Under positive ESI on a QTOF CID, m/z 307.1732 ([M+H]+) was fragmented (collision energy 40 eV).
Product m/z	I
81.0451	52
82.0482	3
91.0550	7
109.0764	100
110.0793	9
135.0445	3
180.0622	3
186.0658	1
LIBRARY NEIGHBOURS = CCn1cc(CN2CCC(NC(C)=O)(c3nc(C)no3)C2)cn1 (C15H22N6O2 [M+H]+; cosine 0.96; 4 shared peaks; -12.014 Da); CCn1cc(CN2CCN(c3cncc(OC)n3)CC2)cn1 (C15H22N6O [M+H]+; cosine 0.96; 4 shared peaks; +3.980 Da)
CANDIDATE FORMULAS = C16H20F2N4 (+1.0 ppm), C15H27FO3S (-1.9 ppm), C13H27ClN4S (+4.7 ppm), C9H23N8O2P (-7.3 ppm); 20 CHNOPSFCl formulas within 10 ppm
FORMULA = C16H20F2N4
FRAGMENTS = 109.0764 C6H9N2+; 81.0451 C4H5N2+
GROUPS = secondary amine; aniline nitrogen; benzene ring; pyrrolidine; pyrazole; aryl fluoride
SMILES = CCn1cc(CNC2CCN(c3c(F)cccc3F)C2)cn1
